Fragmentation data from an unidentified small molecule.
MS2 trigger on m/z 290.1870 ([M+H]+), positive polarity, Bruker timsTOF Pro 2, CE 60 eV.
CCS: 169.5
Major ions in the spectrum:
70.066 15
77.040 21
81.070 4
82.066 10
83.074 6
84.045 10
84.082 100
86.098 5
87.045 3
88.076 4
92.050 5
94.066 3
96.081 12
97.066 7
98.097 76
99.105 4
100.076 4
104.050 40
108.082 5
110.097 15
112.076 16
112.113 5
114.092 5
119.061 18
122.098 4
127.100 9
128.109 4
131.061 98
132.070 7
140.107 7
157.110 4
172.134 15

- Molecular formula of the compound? C16H23N3O2
- Suggested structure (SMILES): COCC1CN(Cc2nc3ccccc3[nH]2)CC(C)(C)O1
